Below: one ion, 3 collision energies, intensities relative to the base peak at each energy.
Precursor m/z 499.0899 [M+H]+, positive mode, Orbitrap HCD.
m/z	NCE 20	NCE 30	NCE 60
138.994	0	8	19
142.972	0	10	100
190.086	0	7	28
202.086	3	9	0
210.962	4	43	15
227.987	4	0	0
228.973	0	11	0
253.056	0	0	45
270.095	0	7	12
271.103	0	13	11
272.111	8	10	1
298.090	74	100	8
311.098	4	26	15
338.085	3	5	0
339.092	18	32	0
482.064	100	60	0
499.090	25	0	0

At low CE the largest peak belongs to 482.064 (C25H21ClNO3S2+); by high CE, 142.972 (C6H4ClS+) is largest.
formula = C25H23ClN2O3S2
smiles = O=C1NC(c2ccc(N3CCOCC3)cc2)(c2ccsc2)CC(O)=C1Sc1ccccc1Cl
name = GNE-140
